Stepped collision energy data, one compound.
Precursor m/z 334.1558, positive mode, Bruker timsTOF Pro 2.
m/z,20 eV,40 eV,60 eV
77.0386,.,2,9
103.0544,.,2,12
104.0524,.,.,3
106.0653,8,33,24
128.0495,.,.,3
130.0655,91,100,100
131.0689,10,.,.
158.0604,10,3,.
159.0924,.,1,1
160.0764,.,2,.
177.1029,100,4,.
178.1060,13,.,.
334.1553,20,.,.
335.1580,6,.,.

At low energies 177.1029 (C10H13N2O+) dominates the spectrum; 130.0655 (C9H8N+) does so at high energies.
ADDUCT	[M+H]+
FRAGMENTS	177.1029 C10H13N2O+; 130.0655 C9H8N+; 106.0653 C7H8N+; 103.0544 C8H7+
FORMULA	C20H19N3O2
SMILES	[nH]1cc(CC(=O)NC2CCN(c3ccccc3)C2=O)c2ccccc12
